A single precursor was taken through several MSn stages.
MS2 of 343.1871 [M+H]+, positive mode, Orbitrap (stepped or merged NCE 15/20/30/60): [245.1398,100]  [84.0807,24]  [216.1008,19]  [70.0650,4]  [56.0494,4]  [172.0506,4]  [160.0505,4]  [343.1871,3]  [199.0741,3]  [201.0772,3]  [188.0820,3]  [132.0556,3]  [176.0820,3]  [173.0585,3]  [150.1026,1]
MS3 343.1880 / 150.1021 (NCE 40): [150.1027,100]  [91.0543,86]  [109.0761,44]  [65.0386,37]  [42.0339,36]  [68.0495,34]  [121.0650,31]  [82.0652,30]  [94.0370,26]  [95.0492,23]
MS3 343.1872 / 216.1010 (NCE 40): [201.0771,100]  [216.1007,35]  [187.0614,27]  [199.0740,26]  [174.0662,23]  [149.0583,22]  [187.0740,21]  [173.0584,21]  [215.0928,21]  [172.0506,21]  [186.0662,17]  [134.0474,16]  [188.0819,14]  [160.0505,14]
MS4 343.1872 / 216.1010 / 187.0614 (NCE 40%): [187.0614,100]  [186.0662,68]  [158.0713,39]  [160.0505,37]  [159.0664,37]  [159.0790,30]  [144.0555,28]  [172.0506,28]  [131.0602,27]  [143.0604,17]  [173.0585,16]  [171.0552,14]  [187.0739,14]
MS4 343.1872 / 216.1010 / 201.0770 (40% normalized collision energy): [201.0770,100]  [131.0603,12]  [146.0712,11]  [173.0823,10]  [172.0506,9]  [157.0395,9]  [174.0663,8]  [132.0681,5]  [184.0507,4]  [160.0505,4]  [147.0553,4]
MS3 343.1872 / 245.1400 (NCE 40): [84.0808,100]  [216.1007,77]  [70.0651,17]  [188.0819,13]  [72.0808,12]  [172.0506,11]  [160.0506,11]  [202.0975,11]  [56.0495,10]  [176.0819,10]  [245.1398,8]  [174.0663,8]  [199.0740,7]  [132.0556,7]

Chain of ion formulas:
C17H23N6O2+, minus C9H11N3O2 gives C8H12N3+
C17H23N6O2+, minus C4H6N2O gives C13H17N4O+
formula: C17H22N6O2
smiles: CCc1noc(C(C)N2CCN(c3cccc4[nH]c(=O)[nH]c34)CC2)n1
